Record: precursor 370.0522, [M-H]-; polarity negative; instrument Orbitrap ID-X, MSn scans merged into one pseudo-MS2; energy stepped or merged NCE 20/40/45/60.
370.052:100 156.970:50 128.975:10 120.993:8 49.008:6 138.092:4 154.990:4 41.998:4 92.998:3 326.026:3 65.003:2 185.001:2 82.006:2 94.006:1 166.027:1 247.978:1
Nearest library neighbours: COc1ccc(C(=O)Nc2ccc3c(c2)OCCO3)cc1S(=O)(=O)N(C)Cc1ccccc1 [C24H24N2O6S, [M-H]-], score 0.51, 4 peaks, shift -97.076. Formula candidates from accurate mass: C16H18ClNO5S (+0.1 ppm), C22H10FNO4 (+0.2 ppm), C9H18ClN7O3S2 (-1.7 ppm), C17H13F4NO2S (-2.3 ppm), C11H19Cl2F4N3S (-4.9 ppm); 77 CHNOPSFCl formulas within 5 ppm. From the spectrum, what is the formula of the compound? C16H18ClNO5S. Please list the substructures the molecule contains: amide, sulfonamide, benzene ring, aryl chloride. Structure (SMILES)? O=C(CC1CCC2CC12)NS(=O)(=O)c1cc2c(cc1Cl)OCCO2.
